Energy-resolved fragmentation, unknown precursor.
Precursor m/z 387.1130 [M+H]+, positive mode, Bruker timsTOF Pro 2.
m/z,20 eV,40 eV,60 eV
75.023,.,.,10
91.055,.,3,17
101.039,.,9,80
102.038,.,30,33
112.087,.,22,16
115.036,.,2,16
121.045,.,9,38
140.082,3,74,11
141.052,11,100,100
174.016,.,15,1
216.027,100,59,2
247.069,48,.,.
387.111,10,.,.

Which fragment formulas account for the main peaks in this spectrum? 247.069 C8H15N4OS2+; 216.027 C7H10N3OS2+; 115.036 C6H5F2+; 102.038 C4H8NS+; 101.039 C8H5+; 91.055 C7H7+; 75.023 C6H3+. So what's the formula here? C16H20F2N4OS2. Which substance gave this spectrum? N-[1-(3,4-difluorophenyl)ethyl]-N-methyl-2-{[5-(propylamino)-1,3,4-thiadiazol-2-yl]sulfanyl}acetamide. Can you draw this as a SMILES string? CCCNc1nnc(SCC(=O)N(C)C(C)c2ccc(F)c(F)c2)s1.
